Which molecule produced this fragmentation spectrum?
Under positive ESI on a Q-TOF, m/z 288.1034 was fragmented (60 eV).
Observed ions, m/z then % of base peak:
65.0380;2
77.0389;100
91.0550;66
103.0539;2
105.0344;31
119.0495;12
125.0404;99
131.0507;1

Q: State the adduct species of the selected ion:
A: [M+H]+
Q: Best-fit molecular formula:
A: C16H14FNO3
Q: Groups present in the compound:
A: amide; phenol; benzene ring; aryl fluoride
Q: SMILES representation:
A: O=C(NCc1ccc(O)c(F)c1)C1COc2ccccc21
